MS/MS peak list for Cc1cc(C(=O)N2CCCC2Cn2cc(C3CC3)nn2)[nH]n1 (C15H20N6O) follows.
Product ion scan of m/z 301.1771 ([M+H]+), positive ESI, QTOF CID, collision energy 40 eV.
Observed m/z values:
**High (over 30%)** 192.114 109.040
**Mid (5 to 30%)** 84.082
Collision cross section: 169.7
